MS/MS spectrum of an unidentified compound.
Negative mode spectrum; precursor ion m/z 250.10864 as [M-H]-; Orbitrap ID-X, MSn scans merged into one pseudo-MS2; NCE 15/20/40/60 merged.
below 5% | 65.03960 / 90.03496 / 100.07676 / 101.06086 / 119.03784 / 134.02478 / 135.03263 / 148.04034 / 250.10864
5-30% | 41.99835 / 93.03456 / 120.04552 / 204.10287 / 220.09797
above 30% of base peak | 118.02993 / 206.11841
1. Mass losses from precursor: CO2 (carbon dioxide) to 206.11841; CH2O2 (formic acid (or H2O + CO)) to 204.10287
2. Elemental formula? C13H17NO4
3. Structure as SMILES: CC(C)(C)C(=O)NC(C(=O)O)c1ccc(O)cc1
